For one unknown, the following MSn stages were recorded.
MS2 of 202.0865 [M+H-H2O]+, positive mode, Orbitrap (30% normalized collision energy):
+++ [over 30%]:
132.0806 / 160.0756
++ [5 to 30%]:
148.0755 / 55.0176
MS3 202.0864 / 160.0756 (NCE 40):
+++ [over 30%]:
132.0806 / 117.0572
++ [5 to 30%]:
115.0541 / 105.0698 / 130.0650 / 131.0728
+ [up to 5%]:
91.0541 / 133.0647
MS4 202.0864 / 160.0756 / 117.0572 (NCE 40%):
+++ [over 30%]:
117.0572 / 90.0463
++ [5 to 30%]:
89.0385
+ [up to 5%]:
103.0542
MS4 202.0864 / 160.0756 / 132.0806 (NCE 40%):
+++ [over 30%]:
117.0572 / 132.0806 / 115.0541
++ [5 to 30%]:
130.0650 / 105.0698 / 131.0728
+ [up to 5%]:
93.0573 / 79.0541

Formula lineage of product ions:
C12H12NO2+, minus C2H2O gives C10H10NO+, minus C2H3O gives C8H7N+
C12H12NO2+, minus C2H2O gives C10H10NO+, minus CO gives C9H10N+
1. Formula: C12H13NO3
2. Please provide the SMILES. O=C(O)CCN1C(=O)CCc2ccccc21
3. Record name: 3-(2-oxo-1,2,3,4-tetrahydroquinolin-1-yl)propanoic acid
